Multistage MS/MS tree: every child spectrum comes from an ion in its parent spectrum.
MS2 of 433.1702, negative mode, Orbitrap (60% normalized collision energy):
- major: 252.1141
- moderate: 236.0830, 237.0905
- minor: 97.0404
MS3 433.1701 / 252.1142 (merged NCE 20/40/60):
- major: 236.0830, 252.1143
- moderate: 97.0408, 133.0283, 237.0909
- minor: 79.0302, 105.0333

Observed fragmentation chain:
C24H25N4O2S-, minus C9H11NOS gives C15H14N3O-
Adduct	[M-H]-
Formula	C24H26N4O2S
Smiles	CC(C)c1ccc(-c2cc3c(=O)n(CCC(=O)NCCc4cccs4)ccn3n2)cc1
